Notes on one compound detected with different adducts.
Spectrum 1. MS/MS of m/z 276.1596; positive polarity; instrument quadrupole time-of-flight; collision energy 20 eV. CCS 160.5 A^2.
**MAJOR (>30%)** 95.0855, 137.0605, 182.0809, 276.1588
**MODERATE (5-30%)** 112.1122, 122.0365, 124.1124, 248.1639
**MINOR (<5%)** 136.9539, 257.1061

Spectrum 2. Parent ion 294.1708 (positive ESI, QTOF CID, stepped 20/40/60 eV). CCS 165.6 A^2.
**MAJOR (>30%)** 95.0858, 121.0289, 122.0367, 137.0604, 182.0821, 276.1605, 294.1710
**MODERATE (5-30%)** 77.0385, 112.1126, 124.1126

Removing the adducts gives 293.1629 from 276.1596 as [M+H-H2O]+; 293.1635 from 294.1708 as [M+H]+.
{"formula": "C16H23NO4", "fragments": "from the [M+H-H2O]+ precursor, 182.0809 C9H12NO3+, 137.0605 C8H9O2+, 124.1124 C8H14N+, 112.1122 C7H14N+, 95.0855 C7H11+", "smiles": "c1cccc(OC)c1OCC(=O)NC1CCCC1(C)CO"}
